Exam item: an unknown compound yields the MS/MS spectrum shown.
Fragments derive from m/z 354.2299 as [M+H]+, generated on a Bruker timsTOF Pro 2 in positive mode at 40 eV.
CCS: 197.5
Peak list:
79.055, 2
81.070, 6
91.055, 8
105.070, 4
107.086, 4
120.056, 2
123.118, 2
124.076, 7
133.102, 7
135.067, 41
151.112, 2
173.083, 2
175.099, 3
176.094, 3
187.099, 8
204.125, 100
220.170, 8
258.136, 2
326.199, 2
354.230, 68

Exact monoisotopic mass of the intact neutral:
353.2216
Formula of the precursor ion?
C20H28N5O+
Note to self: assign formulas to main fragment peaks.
204.125 C10H14N5+; 135.067 C6H7N4+; 91.055 C7H7+
State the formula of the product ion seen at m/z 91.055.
C7H7+
Single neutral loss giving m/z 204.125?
C10H14O
Best-fit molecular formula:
C20H27N5O
Anyone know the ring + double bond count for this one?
10
What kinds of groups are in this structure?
amide, aniline nitrogen, pyrrolidine, imidazole
Identify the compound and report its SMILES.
O=C(C1CC1C1CCCCC1)N1CCC(Nc2ccc3nccn3n2)C1
Which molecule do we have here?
1-(2-cyclohexylcyclopropanecarbonyl)-N-{imidazo[1,2-b]pyridazin-6-yl}pyrrolidin-3-amine
